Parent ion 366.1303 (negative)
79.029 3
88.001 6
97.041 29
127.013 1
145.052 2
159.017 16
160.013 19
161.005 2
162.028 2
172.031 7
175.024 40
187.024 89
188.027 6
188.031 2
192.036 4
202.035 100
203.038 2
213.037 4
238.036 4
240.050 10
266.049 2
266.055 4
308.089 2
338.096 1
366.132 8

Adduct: [M-H]-
Candidate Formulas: C15H16F3N7O (+2.0 ppm), C14H26NO8P (-5.5 ppm), C10H23F2N3O9 (-7.2 ppm), C12H25N5O4S2 (+7.6 ppm), C9H21ClF3N7O3 (+8.0 ppm); 86 CHNOPSFCl formulas within 10 ppm
Formula: C15H16F3N7O
Groups: imidazole; trifluoromethyl
Smiles: CCn1ccnc1C1OCCC1Nc1ccc2nnc(C(F)(F)F)n2n1
Instrument: Bruker timsTOF Pro 2
Collision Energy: 40 eV
Ccs: 177.8
